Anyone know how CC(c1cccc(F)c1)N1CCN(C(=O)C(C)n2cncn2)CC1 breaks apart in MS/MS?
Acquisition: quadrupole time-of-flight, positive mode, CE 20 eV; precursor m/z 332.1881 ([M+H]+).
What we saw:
strong (>30%): 210.1358 [C9H16N5O+] 332.1887 [C17H23FN5O+]
medium (5-30%): 123.0610 [C8H8F+] 141.1028 [C7H13N2O+]
weak (<5%): 113.1080 [C6H13N2+]
